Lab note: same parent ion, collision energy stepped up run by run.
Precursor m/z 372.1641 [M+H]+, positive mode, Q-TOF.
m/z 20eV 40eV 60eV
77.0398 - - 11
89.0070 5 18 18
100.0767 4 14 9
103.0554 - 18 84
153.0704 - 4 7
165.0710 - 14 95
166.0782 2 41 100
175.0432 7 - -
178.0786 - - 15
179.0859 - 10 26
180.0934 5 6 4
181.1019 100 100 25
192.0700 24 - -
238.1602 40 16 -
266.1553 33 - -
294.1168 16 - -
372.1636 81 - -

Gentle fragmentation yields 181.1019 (C14H13+) as the main ion, while stronger fragmentation makes 166.0782 (C13H10+) the main ion.
Peak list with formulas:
294.1168 C15H20NO3S+, 266.1553 C18H20NO+, 238.1602 C17H20N+, 192.0700 C7H14NO3S+, 181.1019 C14H13+, 179.0859 C14H11+, 178.0786 C14H10+, 166.0782 C13H10+
Based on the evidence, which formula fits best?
C21H25NO3S
SMILES:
CC(C)(C(=O)NCC(c1ccccc1)c1ccccc1)S(=O)(=O)C1CC1
